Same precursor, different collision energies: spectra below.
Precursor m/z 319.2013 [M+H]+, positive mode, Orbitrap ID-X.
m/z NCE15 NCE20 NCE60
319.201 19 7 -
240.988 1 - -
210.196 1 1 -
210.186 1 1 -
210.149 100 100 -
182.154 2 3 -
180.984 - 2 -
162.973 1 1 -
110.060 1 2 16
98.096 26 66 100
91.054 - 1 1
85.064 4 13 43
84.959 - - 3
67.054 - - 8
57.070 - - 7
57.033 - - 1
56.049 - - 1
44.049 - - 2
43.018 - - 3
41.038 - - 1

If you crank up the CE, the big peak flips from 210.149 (C12H20NO2+) to 98.096 (C6H12N+).
FRAGMENTS: 210.149 C12H20NO2+, 110.060 C6H8NO+, 98.096 C6H12N+, 85.064 C5H9O+
FORMULA: C18H26N2O3
SMILES: Cc1cnccc1OCC1CCN(C(=O)C2CCCCO2)CC1
